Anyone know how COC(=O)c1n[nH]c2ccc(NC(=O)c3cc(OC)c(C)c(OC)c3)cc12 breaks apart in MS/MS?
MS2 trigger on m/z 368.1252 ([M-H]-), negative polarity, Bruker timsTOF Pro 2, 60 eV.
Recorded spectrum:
103.043 7
121.030 10
131.025 7 C7H3N2O-
131.049 15 C9H7O-
157.028 18
158.036 12 C8H4N3O-
161.025 10 C9H5O3-
174.020 7
189.054 100
207.046 15
216.041 71 C10H6N3O3-
222.057 12
236.072 8
249.043 7
250.052 22
264.068 29
265.081 9
292.071 8 C16H10N3O3-
306.050 11
320.067 11 C17H10N3O4-
CCS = 189.4
